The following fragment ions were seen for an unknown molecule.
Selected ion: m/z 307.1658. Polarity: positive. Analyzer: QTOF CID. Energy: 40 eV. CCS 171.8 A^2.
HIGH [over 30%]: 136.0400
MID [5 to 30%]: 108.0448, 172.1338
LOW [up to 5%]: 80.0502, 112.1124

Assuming [M+H]+, subtracting the adduct gives 307.1658 - 1.0073 = 306.1585 Da for the neutral.
Within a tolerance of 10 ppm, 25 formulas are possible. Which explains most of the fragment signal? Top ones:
C9H22N8O2S -0.4 ppm, 18%
C16H22N2O4 +1.8 ppm, 100%
C10H23N6O3P +5.2 ppm, 18%
C7H21F3N8S +7.6 ppm, 86%
m/z 172.1338 fits C9H18NO2+ from C16H22N2O4 but has no sub-formula in C7H21F3N8S.
Scoring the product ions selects C16H22N2O4 (mass error +1.8 ppm, RDBE 7).
Formulas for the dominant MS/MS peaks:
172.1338 C9H18NO2+, loss of C7H5NO2
136.0400 C7H6NO2+, loss of C9H17NO2
112.1124 C7H14N+, loss of C9H9NO4
108.0448 C6H6NO+, loss of C10H17NO3
With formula C16H22N2O4, the structure that explains the spectrum is Cc1ccc(C(=O)OCC(=O)N2CCCCCCC2)c(=O)[nH]1.
